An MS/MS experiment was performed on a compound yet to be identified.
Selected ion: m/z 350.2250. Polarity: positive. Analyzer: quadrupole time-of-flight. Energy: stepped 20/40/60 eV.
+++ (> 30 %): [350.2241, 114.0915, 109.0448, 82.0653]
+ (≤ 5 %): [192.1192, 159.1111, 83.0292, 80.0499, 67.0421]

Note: [M+H]+ assumed; M = 350.2250 - 1.0073 = 349.2177 Da.
Elemental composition C19H28FN3O2 (+3.3 ppm, RDBE 7), picked from 21 formulas within 10 ppm.
Consistent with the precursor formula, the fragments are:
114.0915 C6H12NO+, loss of C13H17FN2O
109.0448 C7H6F+, loss of C12H23N3O2; fluorobenzyl
82.0653 C5H8N+, loss of C14H21FN2O2
Which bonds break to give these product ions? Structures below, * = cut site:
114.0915 *C1CC(OC)CN1C
109.0448 *Cc1ccc(F)cc1
In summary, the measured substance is COC1CC(C(=O)NC2CCN(Cc3ccc(F)cc3)CC2)N(C)C1, of composition C19H28FN3O2.
